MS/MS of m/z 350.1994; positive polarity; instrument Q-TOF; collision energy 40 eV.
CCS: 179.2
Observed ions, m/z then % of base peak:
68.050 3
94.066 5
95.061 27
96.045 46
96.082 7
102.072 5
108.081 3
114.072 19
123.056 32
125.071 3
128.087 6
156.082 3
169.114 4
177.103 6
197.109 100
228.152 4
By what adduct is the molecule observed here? [M+H]+
MolecularFormula: C17H24FN5O2
Canonical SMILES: Cc1cc(CN2CC(F)CC2CN(C)C(=O)Cc2cc(C)[nH]n2)on1
